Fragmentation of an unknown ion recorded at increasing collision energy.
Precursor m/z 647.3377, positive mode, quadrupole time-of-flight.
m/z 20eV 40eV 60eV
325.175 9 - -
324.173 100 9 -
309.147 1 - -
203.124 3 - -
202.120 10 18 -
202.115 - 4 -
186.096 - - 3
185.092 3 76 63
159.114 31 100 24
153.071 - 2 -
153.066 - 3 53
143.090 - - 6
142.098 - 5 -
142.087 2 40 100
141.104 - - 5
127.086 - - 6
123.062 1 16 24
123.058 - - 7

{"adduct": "[2M+H]+", "fragments": "202.120 C8H16N3O3+; 185.092 C8H13N2O3+; 159.114 C7H15N2O2+; 153.066 C7H9N2O2+; 142.087 C7H12NO2+", "formula": "C16H22FN3O3", "smiles": "COC(=O)N1CCCC(NC(=O)NC(C)c2ccc(F)cc2)C1"}
